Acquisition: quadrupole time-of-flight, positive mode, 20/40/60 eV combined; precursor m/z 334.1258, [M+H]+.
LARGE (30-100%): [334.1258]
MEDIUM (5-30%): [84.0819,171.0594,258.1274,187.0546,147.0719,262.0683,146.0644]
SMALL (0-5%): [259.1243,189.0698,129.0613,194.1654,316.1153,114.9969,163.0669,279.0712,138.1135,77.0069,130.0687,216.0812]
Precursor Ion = C13H24N3O3S2+
Fragments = 258.1274 C11H20N3O2S+, 171.0594 C7H11N2OS+, 84.0819 C5H10N+
Formula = C13H23N3O3S2
Rdbe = 4
Smiles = CC(C)Cn1cnc(S(=O)(=O)N2CCS(=O)C(C)(C)C2)c1
